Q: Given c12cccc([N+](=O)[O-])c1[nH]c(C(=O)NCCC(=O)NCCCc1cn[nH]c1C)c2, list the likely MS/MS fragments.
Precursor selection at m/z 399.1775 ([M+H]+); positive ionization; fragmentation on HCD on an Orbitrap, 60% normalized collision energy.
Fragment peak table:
**DOMINANT [above 30% of base peak]** 95.060, 123.092, 189.029
**INTERMEDIATE [5-30%]** 140.118, 143.037, 175.050
**MINOR [below 5%]** 55.018, 176.034
